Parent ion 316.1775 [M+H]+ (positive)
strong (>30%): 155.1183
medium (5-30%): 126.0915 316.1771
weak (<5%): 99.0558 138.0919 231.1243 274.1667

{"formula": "C16H21N5O2", "fragments": "155.1183 C8H15N2O+, 126.0915 C7H12NO+, 99.0558 C4H7N2O+", "name": "7,7-dimethyl-1-{[3-(4-methylpyridin-2-yl)-1,2,4-oxadiazol-5-yl]methyl}-1,4-diazepan-5-one", "smiles": "Cc1ccnc(-c2noc(CN3CCNC(=O)CC3(C)C)n2)c1", "instrument": "Bruker timsTOF Pro 2", "collision_energy": "20 eV", "ccs": "169.6"}
